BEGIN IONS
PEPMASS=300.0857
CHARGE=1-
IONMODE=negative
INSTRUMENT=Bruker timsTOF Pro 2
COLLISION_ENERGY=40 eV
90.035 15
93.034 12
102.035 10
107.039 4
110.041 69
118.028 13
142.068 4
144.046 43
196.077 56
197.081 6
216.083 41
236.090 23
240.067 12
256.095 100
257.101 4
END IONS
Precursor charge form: [M-H]-. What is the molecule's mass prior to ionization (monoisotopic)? 301.0926. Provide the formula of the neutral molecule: C14H14F3NO3. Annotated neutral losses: CO2 (carbon dioxide) to 256.095. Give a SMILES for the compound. c1(C(=O)O)ccc(F)c(NC(=O)C2CCC(F)(F)CC2)c1. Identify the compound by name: 3-(4,4-difluorocyclohexaneamido)-4-fluorobenzoic acid.
